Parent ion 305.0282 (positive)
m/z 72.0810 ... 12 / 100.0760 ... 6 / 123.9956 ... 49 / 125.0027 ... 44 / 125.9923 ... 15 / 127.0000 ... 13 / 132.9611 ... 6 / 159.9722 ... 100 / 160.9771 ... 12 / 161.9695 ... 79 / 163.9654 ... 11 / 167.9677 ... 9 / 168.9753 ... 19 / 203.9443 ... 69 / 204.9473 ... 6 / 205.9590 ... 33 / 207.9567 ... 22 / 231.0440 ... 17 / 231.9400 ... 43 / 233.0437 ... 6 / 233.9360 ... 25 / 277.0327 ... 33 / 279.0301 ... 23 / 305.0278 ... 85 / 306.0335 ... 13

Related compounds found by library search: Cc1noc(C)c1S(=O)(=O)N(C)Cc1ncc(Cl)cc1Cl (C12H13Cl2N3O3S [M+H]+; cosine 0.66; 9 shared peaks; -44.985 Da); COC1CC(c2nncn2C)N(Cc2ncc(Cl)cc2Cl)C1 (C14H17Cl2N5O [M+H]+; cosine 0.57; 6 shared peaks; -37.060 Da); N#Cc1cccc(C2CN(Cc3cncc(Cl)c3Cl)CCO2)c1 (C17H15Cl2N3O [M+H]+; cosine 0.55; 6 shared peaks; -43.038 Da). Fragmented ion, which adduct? [M+H-H2O]+. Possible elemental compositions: C12H16Cl2N2O2S (+1.7 ppm), C18H8ClFN2O (+1.8 ppm), C9H4F2N10S (+1.8 ppm), C10H9ClF6N2O (+2.3 ppm), C18H11ClN2S (-5.2 ppm); 103 CHNOPSFCl formulas within 10 ppm. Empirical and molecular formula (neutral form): C12H16Cl2N2O2S. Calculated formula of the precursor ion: C12H15Cl2N2OS+. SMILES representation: CCN(CC)C(=O)CS(=O)Cc1ncc(Cl)cc1Cl. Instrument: Bruker timsTOF Pro 2. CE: 20/40/60 eV combined. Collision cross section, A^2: 160.9.
